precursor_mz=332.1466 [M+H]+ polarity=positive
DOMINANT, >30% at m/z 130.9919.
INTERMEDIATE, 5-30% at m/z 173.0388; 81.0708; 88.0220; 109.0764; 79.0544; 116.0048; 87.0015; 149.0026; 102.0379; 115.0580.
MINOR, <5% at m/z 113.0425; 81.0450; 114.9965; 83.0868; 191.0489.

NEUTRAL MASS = 331.1388
CANDIDATE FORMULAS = C14H25N3O2S2 (+1.5 ppm), C11H26FN3O3S2 (-1.9 ppm), C14H17F4N5 (-8.1 ppm), C25H17N (+9.7 ppm); 48 CHNOPSFCl formulas within 10 ppm
FORMULA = C14H25N3O2S2
FRAGMENTS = 130.9919 C3H3N2O2S+, 109.0764 C6H9N2+, 88.0220 C3H6NS+, 81.0708 C6H9+, 79.0544 C6H7+
SMILES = c1c(S(=O)(=O)N2CCSCC2C(C)(C)C)ncn1C(C)C
INSTRUMENT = Bruker timsTOF Pro 2
COLLISION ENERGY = 60 eV
CCS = 176.2
